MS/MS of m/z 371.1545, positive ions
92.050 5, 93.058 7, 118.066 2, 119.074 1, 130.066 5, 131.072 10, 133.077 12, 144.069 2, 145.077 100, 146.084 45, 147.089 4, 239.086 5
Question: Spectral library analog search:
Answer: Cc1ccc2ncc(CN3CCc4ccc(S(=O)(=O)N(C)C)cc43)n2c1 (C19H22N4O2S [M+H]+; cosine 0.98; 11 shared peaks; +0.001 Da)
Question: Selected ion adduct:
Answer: [M+H]+
Question: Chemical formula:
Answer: C19H22N4O2S
Question: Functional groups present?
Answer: aniline nitrogen, sulfonamide, benzene ring, pyridine, imidazole
Question: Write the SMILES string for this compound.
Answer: CCNS(=O)(=O)c1ccc2c(c1)N(Cc1cnc3cc(C)ccn13)CC2
Question: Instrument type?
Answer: Bruker timsTOF Pro 2
Question: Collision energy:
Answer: 60 eV
Question: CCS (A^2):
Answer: 185.4
